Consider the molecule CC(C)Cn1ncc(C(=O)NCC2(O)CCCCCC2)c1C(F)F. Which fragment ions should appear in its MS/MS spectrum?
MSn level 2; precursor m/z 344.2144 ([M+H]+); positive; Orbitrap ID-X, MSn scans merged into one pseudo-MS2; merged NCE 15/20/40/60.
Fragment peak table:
- abundant: 145.021, 326.204, 201.083
- less abundant: 67.054, 109.101, 198.104, 125.015, 122.035
